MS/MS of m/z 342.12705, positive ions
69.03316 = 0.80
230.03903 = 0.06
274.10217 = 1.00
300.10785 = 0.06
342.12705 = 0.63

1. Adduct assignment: [M+H]+
2. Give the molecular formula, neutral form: C15H20FN3O3S
3. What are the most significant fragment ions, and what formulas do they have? 274.10217 C11H17FN3O2S+; 230.03903 C8H9FN3O2S+; 69.03316 C4H5O+
4. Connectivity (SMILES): CC1(C)CN(C(=O)C2CC2)CCN1S(=O)(=O)c1cncc(F)c1
5. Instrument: Orbitrap ID-X
6. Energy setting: NCE 20%
